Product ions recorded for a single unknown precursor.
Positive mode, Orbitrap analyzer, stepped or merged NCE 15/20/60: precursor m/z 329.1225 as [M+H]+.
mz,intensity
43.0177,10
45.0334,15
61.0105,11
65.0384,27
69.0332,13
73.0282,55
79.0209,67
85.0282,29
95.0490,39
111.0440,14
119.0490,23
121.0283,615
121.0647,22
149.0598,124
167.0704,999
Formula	C15H20O8
Smiles	Oc1ccc(C(=O)CCOC2OC(CO)C(O)C(O)C2O)cc1
Main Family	Pinaceae
